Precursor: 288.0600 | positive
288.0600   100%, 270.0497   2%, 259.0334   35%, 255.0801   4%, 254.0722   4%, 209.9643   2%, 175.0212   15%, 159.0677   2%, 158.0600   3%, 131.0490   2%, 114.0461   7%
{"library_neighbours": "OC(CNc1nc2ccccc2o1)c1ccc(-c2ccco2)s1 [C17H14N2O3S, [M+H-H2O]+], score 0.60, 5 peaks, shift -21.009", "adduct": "[M+H-H2O]+", "neutral_mass": "305.0634", "formula": "C14H12FN3O2S", "smiles": "OC(CNc1ncc(F)cn1)c1ccc(-c2ccco2)s1", "instrument": "Orbitrap ID-X", "collision_energy": "NCE 20%"}
